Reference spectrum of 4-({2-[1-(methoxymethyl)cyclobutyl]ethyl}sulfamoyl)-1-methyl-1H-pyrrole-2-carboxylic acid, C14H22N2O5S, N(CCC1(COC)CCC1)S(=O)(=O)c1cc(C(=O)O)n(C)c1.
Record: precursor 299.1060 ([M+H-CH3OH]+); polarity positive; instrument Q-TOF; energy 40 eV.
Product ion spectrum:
dominant (> 30 %): 80.0497 [C5H6N+] / 124.0397 [C6H6NO2+] / 124.0518 / 140.0356 / 188.0004 [C6H6NO4S+]
